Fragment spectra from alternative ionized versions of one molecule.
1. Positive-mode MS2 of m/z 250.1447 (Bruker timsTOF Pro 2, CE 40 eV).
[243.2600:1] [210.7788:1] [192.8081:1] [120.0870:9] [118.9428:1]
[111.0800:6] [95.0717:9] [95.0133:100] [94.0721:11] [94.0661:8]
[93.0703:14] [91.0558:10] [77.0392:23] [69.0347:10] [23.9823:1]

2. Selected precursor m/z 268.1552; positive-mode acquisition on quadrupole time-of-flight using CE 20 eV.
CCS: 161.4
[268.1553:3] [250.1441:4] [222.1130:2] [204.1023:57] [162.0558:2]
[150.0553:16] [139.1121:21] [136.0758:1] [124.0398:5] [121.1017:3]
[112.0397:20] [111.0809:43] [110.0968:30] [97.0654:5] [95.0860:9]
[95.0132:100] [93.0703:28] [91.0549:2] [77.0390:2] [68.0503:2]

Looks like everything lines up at 267.1480 from 250.1447 as [M+H-H2O]+; 267.1479 from 268.1552 as [M+H]+ neutral.
1. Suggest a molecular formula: C14H21NO4
2. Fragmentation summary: from the [M+H-H2O]+ precursor, 95.0133 C5H3O2+, 93.0703 C7H9+, 91.0558 C7H7+, 77.0392 C6H5+, 69.0347 C4H5O+
3. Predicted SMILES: CCOC1CC(O)(CNC(=O)c2ccoc2)C1(C)C
